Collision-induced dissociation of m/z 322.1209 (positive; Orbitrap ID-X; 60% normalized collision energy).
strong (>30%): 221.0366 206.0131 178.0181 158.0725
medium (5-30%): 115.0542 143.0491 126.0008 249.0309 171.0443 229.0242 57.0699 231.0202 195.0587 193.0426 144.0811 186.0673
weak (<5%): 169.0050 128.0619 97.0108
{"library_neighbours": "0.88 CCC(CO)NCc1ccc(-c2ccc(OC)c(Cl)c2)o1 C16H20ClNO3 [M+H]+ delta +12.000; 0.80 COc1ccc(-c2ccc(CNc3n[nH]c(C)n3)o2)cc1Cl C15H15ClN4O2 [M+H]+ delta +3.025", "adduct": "[M+H]+", "neutral_mass": "321.1132", "formula": "C17H20ClNO3", "fragments": "221.0366 C12H10ClO2+, 206.0131 C11H7ClO2+, 178.0181 C10H7ClO+", "groups": "methoxy, secondary amine, benzene ring, furan, aryl chloride", "smiles": "COc1ccc(-c2ccc(CNCC3CCCO3)o2)cc1Cl"}
